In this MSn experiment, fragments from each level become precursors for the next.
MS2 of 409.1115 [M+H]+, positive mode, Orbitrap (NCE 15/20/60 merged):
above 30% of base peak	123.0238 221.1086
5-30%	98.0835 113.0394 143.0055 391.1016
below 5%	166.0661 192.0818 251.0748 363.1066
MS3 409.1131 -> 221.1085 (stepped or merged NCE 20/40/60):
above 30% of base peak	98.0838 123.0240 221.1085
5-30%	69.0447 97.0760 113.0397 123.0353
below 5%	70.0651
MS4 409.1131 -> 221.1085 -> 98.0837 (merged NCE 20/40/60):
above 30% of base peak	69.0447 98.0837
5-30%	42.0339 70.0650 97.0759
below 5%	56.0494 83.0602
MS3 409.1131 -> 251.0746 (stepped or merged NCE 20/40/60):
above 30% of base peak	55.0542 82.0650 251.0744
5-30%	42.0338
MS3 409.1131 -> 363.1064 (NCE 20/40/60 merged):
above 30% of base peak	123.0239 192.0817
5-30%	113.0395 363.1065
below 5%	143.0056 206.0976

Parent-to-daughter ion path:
C20H20ClF2N2O3+ -(C8H6ClFO2)-> C12H14FN2O+ -(C7H4FO)-> C5H10N2+
C20H20ClF2N2O3+ -(C7H7FO3)-> C13H13ClFN2+
C20H20ClF2N2O3+ -(CH2O2)-> C19H18ClF2N2O+
Give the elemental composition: C20H19ClF2N2O3. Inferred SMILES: O=C(c1ccc(F)cc1)N1CCCN(C(=O)C(O)c2ccc(Cl)cc2F)CC1.
